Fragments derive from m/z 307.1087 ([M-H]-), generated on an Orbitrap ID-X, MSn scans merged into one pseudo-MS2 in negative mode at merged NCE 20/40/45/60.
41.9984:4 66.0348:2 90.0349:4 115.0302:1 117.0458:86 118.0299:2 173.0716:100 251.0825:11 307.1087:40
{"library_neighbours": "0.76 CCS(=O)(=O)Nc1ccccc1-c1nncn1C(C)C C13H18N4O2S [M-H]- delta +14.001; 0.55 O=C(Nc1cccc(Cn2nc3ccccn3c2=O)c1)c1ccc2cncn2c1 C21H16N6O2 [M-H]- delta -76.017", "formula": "C18H16N2O3", "precursor_ion": "C18H15N2O3-", "smiles": "CCC(=O)Nc1ccc(-c2nc3c(C)cccc3c(=O)o2)cc1"}
